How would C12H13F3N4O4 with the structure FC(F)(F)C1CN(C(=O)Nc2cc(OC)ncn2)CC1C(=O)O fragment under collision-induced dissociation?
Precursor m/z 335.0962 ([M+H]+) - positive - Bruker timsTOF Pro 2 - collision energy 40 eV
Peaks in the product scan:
152.0458:100[C6H6N3O2+] 111.0192:45[C4H3N2O2+] 166.0479:26[C6H7F3NO+] 138.0529:25[C5H7F3N+] 137.0215:4[C5H4F3O+] 184.0584:4[C6H9F3NO2+] 98.0406:2
